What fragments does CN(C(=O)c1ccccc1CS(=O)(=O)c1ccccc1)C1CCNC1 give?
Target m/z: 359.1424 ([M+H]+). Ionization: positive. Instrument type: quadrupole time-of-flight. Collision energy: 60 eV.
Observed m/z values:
m/z: 77.039 90.047 91.055 97.011 118.042 119.049 125.006 165.070 177.070 194.073 195.080
INTENSITY: 0.14 0.30 0.11 0.89 0.20 0.17 1.00 0.13 0.37 0.22 0.11
Ion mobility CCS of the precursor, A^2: 179.7
